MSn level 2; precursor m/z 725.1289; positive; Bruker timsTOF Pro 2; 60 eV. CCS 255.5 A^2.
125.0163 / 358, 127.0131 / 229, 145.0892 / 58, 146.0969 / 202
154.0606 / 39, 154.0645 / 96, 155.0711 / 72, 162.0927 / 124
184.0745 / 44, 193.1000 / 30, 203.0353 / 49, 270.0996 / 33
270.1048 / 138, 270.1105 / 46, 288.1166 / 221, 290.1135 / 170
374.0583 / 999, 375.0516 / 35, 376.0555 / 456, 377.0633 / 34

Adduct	[2M+Na]+
Formula	C17H18ClNO3S
Groups	alcohol; sulfonamide; benzene ring; aryl chloride
Smiles	O=S(=O)(Cc1ccccc1Cl)N1CCc2ccccc2C1CO
Name	{2-[(2-chlorophenyl)methanesulfonyl]-1,2,3,4-tetrahydroisoquinolin-1-yl}methanol
